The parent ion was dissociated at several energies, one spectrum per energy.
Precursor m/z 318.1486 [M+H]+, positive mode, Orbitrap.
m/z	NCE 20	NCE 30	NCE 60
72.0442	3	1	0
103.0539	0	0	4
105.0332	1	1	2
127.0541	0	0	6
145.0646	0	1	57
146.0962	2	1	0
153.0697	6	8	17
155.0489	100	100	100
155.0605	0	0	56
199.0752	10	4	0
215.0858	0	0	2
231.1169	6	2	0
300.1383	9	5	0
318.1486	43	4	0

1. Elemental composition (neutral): C21H19NO2
2. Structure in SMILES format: c1cccc2cc(C(=O)N3CCOC(c4ccccc4)C3)ccc12
